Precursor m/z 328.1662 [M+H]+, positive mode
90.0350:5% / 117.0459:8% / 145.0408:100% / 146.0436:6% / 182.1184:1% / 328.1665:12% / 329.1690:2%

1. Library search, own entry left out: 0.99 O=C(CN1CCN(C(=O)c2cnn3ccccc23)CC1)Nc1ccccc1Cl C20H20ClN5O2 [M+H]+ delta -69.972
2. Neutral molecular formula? C18H21N3O3
3. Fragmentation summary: 145.0408 C8H5N2O+, 117.0459 C7H5N2+
4. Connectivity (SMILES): COC(=O)C12CCCCC1CN(C(=O)c1cnn3ccccc13)C2
5. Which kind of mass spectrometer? Bruker timsTOF Pro 2
6. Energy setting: stepped 20/40/60 eV
7. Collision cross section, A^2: 177.1
